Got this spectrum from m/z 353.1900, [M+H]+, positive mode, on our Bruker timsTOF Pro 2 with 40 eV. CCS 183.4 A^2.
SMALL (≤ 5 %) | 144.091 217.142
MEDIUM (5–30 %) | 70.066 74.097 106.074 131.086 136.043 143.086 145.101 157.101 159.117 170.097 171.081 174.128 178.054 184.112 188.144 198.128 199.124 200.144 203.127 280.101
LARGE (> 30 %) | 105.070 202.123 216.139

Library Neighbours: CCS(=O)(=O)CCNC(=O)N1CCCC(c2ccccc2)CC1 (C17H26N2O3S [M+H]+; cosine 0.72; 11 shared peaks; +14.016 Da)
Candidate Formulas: C8H24ClF3N10 (+0.3 ppm), C18H25F5O (+0.5 ppm), C18H28N2O3S (+1.9 ppm), C15H26F2N2O5 (+5.0 ppm); 46 CHNOPSFCl formulas within 10 ppm
Formula: C18H28N2O3S
Smiles: CCN(CC)S(=O)(=O)CC(=O)N1CCCC1Cc1ccc(C)cc1
